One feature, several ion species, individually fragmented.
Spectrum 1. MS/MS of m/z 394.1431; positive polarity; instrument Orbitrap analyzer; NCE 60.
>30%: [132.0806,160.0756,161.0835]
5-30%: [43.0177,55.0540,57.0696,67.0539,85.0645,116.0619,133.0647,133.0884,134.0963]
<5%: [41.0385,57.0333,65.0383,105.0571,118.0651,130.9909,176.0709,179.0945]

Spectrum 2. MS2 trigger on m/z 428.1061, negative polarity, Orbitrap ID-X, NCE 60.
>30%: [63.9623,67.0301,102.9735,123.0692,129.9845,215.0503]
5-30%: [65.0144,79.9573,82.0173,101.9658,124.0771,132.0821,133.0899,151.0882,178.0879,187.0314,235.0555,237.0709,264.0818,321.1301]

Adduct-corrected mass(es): 393.1358 from 394.1431 as [M+H]+; 393.1367 from 428.1061 as [M+Cl]-.
Deduce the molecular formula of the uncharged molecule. C18H23N3O5S
Fragment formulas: from the [M+H]+ precursor, 161.0835 C10H11NO+, 160.0756 C10H10NO+, 132.0806 C9H10N+, 67.0539 C5H7+, 57.0696 C4H9+
Any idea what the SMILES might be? c1(S(=O)(=O)N(C)c2cccc(CCC(=O)O)c2)cnn(C2CCOCC2)c1
